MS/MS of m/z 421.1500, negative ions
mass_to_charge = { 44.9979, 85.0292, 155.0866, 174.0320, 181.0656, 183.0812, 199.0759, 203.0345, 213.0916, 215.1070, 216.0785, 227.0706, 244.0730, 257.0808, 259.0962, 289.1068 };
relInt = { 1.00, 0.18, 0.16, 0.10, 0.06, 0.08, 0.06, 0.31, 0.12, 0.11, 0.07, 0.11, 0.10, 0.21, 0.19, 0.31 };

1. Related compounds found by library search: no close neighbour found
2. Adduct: [M+HCOO]-
3. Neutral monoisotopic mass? 376.1522
4. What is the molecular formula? C20H24O7
5. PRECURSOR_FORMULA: C21H25O9-
6. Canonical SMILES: C1(C=O)=CCCC(CO)=CC2OC(=O)C(=C)C2C(OC)C1OC(=O)C(=C)C
7. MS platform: Orbitrap ID-X, MSn scans merged into one pseudo-MS2
8. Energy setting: stepped or merged NCE 15/20/40/60
